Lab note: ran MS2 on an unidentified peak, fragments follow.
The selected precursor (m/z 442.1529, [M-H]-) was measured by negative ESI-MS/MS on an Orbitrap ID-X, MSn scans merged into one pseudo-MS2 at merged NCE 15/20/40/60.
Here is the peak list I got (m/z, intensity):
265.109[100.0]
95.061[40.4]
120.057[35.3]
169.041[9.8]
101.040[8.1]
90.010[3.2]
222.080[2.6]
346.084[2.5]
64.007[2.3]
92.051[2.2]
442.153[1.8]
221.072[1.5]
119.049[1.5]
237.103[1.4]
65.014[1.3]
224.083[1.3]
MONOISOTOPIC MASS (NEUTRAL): 443.1594
Which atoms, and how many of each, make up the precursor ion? C24H20N5O4-
Which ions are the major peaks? 265.109 C15H13N4O-, 169.041 C10H5N2O-, 95.061 C5H7N2-
Which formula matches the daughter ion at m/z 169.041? C10H5N2O-
Which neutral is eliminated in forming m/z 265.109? C9H7NO3
Molecular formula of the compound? C24H21N5O4
How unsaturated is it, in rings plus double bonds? 17
Structural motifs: amide, benzene ring, pyrazole, pyrimidine
In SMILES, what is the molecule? Cc1cc(C)n(-c2nc(-c3ccccc3)cc(=O)n2CC(=O)Nc2ccc3c(c2)OCO3)n1
